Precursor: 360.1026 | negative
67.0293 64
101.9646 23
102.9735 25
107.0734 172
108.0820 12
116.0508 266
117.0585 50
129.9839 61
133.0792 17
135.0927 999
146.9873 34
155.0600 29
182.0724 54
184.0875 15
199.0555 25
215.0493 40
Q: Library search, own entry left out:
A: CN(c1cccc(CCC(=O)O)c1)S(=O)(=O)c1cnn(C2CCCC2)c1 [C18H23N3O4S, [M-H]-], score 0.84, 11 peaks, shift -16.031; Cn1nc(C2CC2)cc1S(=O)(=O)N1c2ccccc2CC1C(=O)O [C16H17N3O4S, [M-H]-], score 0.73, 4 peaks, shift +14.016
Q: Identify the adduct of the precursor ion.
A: [M-H]-
Q: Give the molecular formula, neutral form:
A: C17H19N3O4S
Q: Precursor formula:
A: C17H18N3O4S-
Q: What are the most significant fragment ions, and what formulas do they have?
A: 135.0927 C8H11N2-; 129.9839 C3H2N2O2S-; 117.0585 C8H7N-; 116.0508 C8H6N-; 67.0293 C3H3N2-
Q: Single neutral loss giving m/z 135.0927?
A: C9H7NO4S
Q: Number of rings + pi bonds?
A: 10
Q: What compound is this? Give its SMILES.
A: O=C(O)c1cccc2c1N(S(=O)(=O)c1cnn(C3CCCC3)c1)CC2
Q: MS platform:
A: Bruker timsTOF Pro 2
Q: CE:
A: 60 eV
Q: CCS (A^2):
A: 180.9
